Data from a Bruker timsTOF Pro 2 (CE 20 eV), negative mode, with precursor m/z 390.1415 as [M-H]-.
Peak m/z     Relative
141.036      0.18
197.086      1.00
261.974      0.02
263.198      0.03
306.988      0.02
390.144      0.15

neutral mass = 391.1478
candidate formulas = C18H22FN5O2S (+2.4 ppm), C25H23ClFN (-3.9 ppm), C13H23ClFN9S (+4.6 ppm); 111 CHNOPSFCl formulas within 10 ppm
formula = C18H22FN5O2S
smiles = C(=O)(NC1CCOc2c(F)cccc21)N1CCN(c2nc(CC)ns2)CC1
name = 4-(3-ethyl-1,2,4-thiadiazol-5-yl)-N-[(4S)-8-fluoro-3,4-dihydro-2H-1-benzopyran-4-yl]piperazine-1-carboxamide
